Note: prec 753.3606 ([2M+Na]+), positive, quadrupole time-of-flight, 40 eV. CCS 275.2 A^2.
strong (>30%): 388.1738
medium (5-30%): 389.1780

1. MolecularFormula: C20H23N5O2
2. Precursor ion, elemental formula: C40H46N10NaO4+
3. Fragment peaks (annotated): 388.1738 C20H23N5NaO2+
